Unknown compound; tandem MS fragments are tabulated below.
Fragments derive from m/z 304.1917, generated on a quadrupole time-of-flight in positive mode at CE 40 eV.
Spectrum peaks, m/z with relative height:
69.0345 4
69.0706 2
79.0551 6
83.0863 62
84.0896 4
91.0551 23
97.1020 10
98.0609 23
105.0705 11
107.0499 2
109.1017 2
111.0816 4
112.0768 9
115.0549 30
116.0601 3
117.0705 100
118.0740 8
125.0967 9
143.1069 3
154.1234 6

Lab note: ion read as [M+H]+, so M = 304.1917 - 1.0073 = 303.1844 Da.
Of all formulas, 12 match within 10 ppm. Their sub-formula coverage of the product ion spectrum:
C11H25N7OS +1.0 ppm, 52%
C18H25NO3 +3.2 ppm, 94%
C16H22FN5 -4.9 ppm, 76%
C12H26N5O2P +6.6 ppm, 56%
C11H22FN7O2 +8.3 ppm, 56%
Anyone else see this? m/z 98.0609 fits C5H8NO+ from C18H25NO3 but nothing from C16H22FN5.
Looks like C18H25NO3 is the answer: fragments fit, +3.2 ppm, RDBE 7.
MS2 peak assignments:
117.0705 C9H9+, loss of C9H17NO3
115.0549 C9H7+, loss of C9H19NO3
105.0705 C8H9+, loss of C10H17NO3
98.0609 C5H8NO+, loss of C13H18O2
97.1020 C7H13+, loss of C11H13NO3
91.0551 C7H7+, loss of C11H19NO3; benzyl/tropylium
83.0863 C6H11+, loss of C12H15NO3
Proposed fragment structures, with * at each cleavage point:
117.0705 *CCC(*)c1ccccc1
115.0549 *CCC(*)c1ccccc1
105.0705 *CC(*)c1ccccc1
97.1020 *CC(*)(C)CC(C)C
The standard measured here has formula C18H25NO3 and structure CC(C)CC(C)(CC(=O)O)C(=O)N1CCC1c1ccccc1.
